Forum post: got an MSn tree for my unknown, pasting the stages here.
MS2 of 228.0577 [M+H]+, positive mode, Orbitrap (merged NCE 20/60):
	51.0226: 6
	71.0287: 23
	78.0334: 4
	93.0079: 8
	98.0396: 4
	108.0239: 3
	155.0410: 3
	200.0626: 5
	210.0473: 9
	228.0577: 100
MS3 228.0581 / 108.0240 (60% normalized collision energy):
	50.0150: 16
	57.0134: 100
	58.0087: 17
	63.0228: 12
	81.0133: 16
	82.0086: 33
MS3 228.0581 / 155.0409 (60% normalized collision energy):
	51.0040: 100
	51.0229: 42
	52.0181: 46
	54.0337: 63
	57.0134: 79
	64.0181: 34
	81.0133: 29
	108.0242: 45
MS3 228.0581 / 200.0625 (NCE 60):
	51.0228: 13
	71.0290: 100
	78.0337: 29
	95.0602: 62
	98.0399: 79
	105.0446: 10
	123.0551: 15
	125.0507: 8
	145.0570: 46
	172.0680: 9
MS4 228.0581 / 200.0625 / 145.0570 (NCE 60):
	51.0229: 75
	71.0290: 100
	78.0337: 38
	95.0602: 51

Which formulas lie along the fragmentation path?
C9H8F2N3O2+, minus CO gives C8H8F2N3O+, minus C2HNO gives C6H7F2N2+
Q: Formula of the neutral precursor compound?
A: C9H7F2N3O2
Q: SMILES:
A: n1cc(C(=O)O)c2nc(C)cc(C(F)F)n12
